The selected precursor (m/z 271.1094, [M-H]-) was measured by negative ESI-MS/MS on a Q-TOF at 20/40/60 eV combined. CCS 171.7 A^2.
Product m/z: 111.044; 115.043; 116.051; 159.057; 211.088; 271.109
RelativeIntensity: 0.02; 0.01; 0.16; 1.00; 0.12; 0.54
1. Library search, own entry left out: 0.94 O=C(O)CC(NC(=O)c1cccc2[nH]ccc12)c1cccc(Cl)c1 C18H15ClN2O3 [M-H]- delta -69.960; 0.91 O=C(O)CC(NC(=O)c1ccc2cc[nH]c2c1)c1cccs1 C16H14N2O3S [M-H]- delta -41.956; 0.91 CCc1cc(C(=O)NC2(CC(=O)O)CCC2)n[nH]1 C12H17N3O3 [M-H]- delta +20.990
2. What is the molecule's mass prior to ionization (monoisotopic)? 272.1161
3. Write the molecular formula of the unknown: C15H16N2O3
4. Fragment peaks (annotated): 211.088 C13H11N2O-, 159.057 C9H7N2O-, 116.051 C8H6N-
5. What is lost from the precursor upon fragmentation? C2H4O2 (acetic acid) to 211.088
6. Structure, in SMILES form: N#CCc1ccc(C(=O)NC(CC(=O)O)C2CC2)cc1
7. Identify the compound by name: 3-{[4-(cyanomethyl)phenyl]formamido}-3-cyclopropylpropanoic acid
